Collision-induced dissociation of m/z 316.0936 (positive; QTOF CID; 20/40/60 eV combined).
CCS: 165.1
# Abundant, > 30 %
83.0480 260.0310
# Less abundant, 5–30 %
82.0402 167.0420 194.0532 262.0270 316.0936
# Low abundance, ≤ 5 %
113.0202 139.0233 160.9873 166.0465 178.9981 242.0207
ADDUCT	[M+H]+
NEUTRAL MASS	315.0853
PRECURSOR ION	C13H16F2N3O2S+
FRAGMENTS	260.0310 C9H8F2N3O2S+; 178.9981 C6H5F2O2S+; 160.9873 C6H3F2OS+; 82.0402 C3H4N3+
FORMULA	C13H15F2N3O2S
RDBE	7
GROUPS	aniline nitrogen; sulfonamide; benzene ring; pyrazole; aryl fluoride
SMILES	CCC(C)n1nccc1NS(=O)(=O)c1cccc(F)c1F
NAME	N-[1-(butan-2-yl)-1H-pyrazol-5-yl]-2,3-difluorobenzene-1-sulfonamide
